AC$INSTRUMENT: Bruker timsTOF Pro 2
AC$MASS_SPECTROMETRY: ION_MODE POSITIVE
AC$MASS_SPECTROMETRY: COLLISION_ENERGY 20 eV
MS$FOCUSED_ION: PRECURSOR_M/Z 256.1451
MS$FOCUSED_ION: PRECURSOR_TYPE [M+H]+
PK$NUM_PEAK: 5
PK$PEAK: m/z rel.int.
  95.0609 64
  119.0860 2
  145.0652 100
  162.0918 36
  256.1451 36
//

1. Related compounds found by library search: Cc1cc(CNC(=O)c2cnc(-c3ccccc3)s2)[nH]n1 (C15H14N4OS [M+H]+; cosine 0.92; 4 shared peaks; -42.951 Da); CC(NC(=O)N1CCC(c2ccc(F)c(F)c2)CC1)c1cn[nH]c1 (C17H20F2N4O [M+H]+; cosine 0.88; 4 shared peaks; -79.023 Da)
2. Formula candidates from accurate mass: C15H17N3O (+2.6 ppm), C13H22NO2P (-3.9 ppm), C9H19F2N3O3 (-6.4 ppm); 11 CHNOPSFCl formulas within 10 ppm
3. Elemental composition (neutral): C15H17N3O
4. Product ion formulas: 162.0918 C10H12NO+, 145.0652 C10H9O+, 95.0609 C5H7N2+
5. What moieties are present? amide, benzene ring, imidazole
6. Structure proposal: CC(NC(=O)c1ccc2c(c1)CCC2)c1ncc[nH]1
